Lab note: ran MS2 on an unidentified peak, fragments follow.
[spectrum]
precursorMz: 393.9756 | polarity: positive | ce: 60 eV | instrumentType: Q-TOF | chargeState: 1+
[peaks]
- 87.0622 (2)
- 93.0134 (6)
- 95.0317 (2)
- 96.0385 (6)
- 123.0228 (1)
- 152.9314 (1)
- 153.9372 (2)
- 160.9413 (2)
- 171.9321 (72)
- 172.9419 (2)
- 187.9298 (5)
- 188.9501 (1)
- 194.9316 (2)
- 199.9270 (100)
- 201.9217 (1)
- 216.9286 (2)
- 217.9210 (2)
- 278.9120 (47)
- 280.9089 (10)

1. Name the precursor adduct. [M+H]+
2. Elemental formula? C13H13BrFNO5S
3. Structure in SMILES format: CS(=O)(=O)c1cc(Br)cc(C(=O)N2CCC(C(=O)O)C2)c1F
4. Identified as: 1-(5-bromo-2-fluoro-3-methanesulfonylbenzoyl)pyrrolidine-3-carboxylic acid
